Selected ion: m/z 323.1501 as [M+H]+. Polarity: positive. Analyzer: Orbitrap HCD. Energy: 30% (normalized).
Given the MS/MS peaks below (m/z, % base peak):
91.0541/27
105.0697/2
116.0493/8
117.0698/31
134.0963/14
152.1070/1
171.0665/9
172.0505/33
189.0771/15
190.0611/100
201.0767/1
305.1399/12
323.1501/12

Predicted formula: C18H18N4O2. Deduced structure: O=C(NC(CO)Cc1ccccc1)c1cc(-c2ccccn2)n[nH]1.
